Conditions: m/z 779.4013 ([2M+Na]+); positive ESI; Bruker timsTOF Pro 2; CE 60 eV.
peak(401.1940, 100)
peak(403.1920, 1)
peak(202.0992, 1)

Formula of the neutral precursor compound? C22H26N4O2. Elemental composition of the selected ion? C44H52N8NaO4+. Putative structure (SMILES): C(C)(C)c1cccc(C)c1NC(=O)Cn1c(=O)ncn1-c1cc(C)ccc1C. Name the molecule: 2-[2-(2,5-dimethylphenyl)-5-oxo-2,5-dihydro-1H-1,2,4-triazol-1-yl]-N-[2-methyl-6-(propan-2-yl)phenyl]acetamide.
